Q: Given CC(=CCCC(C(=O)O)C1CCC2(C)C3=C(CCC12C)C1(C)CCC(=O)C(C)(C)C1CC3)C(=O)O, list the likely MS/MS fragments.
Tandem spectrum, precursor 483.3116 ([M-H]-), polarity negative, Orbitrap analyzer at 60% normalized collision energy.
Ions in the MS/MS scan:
LARGE at m/z 439.3195 [C29H43O3-] 371.2565 [C24H35O3-].
MEDIUM at m/z 73.0290 [C3H5O2-] 111.0447 [C6H7O2-] 97.0654 [C6H9O-] 55.0185 [C3H3O-] 421.3086 [C29H41O2-] 339.2662 [C24H35O-] 353.2456 [C24H33O2-] 99.0448 [C5H7O2-].
